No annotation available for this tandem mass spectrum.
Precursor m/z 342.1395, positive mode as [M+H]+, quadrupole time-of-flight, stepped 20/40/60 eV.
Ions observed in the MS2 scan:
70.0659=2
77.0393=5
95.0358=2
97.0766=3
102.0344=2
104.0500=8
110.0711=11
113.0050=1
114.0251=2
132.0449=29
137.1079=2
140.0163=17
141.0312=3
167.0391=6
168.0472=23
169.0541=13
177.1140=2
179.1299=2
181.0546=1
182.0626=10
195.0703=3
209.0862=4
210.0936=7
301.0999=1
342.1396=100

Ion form [M+H]+; neutral M computed as 342.1395 - 1.0073 = 341.1322.
Accurate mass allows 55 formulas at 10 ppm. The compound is C17H19N5OS (+3.5 ppm, 11 rings plus double bonds).
Product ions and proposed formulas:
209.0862 C9H13N4S+, loss of C8H7NO
169.0541 C6H9N4S+, loss of C11H11NO
167.0391 C6H7N4S+, loss of C11H13NO
132.0449 C8H6NO+, loss of C9H14N4S
110.0711 C5H8N3+, loss of C12H12N2OS
104.0500 C7H6N+, loss of C10H14N4OS
77.0393 C6H5+, loss of C11H15N5OS; phenyl
Substructure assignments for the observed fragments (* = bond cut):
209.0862 *Sc1nnc(N2CCCC2)n1C1CC1
169.0541 *Sc1nnc(N2CCCC2)n1*
167.0391 *Sc1nnc(N2CCCC2)n1*
132.0449 *Cc1nc2ccccc2o1
Hence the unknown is N1(c2nnc(SCc3nc4ccccc4o3)n2C2CC2)CCCC1, corresponding to C17H19N5OS.
